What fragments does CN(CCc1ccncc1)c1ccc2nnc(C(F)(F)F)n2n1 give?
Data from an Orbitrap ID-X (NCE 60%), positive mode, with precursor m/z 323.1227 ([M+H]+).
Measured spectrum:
106.065 ... 100
121.065 ... 3
230.065 ... 24
